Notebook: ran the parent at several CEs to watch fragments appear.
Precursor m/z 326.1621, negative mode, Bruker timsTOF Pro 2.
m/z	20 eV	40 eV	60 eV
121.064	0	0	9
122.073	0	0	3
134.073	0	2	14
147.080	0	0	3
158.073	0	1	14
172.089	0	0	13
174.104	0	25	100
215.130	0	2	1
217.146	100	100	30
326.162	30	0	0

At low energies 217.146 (C12H17N4-) dominates the spectrum; 174.104 (C10H12N3-) does so at high energies.
- What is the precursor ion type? [M-H]-
- For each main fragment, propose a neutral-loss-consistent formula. 217.146 C12H17N4-; 174.104 C10H12N3-; 172.089 C10H10N3-; 158.073 C9H8N3-; 134.073 C7H8N3-
- What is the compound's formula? C17H21N5O2
- Resolved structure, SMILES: O=C(Cc1ccon1)N1CC(c2nc(C3CC3)n[nH]2)C(C2CC2)C1
